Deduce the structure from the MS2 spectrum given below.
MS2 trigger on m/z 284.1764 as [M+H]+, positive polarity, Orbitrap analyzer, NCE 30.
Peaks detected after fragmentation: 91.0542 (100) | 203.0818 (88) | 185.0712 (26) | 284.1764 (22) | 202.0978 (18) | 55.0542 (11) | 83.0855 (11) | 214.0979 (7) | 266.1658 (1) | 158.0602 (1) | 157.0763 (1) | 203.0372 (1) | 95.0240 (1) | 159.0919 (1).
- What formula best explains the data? C17H21N3O
- Connectivity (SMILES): CC1(C)CCCN1C(=O)c1ccn(Cc2ccccc2)n1
